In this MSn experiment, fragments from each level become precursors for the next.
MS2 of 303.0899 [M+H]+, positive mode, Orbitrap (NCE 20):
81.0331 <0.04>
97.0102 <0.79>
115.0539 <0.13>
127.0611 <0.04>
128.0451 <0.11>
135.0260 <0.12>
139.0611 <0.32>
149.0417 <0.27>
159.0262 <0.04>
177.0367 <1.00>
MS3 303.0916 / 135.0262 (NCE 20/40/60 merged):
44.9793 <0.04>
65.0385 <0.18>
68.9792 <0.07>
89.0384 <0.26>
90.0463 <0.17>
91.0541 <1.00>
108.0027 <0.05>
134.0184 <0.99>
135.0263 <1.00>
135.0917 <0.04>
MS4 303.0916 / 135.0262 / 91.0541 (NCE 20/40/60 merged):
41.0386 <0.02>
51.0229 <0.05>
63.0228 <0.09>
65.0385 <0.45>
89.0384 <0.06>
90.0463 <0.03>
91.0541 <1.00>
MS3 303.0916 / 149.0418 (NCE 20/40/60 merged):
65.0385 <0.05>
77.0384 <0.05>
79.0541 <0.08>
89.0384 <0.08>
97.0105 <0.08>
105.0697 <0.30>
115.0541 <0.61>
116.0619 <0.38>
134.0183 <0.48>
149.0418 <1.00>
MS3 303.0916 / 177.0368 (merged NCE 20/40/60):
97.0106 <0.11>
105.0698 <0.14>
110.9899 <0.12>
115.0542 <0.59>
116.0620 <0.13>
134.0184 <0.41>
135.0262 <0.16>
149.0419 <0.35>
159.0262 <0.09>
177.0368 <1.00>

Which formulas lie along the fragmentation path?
C14H15N4O2S+, minus C4H6N4O gives C10H9OS+
Q: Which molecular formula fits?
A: C14H14N4O2S
Q: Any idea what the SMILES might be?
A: Cn1cc(C(=O)N(Cc2ccoc2)Cc2cccs2)nn1
